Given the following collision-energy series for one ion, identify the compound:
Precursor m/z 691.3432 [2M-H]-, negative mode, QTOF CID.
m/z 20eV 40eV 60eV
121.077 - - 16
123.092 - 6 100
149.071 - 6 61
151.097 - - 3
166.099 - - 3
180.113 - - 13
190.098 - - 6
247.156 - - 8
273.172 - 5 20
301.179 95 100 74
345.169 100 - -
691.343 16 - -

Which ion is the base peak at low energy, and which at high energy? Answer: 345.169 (C16H21N6O3-) and 123.092 (C7H11N2-), respectively.
fragments	345.169 C16H21N6O3-, 301.179 C15H21N6O-, 180.113 C9H14N3O-, 149.071 C8H9N2O-, 123.092 C7H11N2-, 121.077 C7H9N2-
formula	C16H22N6O3
smiles	Cc1nn(C)cc1CCC(=O)N1CCCC(n2cc(C(=O)O)nn2)C1
name	1-{1-[3-(1,3-dimethyl-1H-pyrazol-4-yl)propanoyl]piperidin-3-yl}-1H-1,2,3-triazole-4-carboxylic acid
